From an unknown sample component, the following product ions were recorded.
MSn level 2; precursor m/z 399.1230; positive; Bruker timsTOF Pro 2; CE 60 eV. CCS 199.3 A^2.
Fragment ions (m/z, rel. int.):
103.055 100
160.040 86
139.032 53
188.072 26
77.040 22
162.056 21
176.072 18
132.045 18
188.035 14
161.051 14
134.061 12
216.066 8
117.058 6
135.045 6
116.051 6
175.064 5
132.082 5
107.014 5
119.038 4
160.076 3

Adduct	[M+H]+
Formula	C20H19ClN4O3
Smiles	Cc1c(C(=O)NC(C)c2ccccc2Cl)nnn1-c1ccc2c(c1)OCCO2
